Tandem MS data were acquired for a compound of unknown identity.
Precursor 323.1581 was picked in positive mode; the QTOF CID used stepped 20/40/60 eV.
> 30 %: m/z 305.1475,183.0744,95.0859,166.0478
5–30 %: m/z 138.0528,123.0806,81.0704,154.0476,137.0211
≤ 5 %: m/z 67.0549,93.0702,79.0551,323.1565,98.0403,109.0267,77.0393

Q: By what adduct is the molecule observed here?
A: [M+H]+
Q: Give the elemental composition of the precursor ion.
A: C14H22F3N2O3+
Q: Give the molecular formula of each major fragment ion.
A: 305.1475 C14H20F3N2O2+; 183.0744 C6H10F3N2O+; 166.0478 C6H7F3NO+; 138.0528 C5H7F3N+; 95.0859 C7H11+
Q: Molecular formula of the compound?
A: C14H21F3N2O3
Q: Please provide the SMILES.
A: NC(=O)C1CN(C(=O)CC2(O)CCCCC2)CC1C(F)(F)F
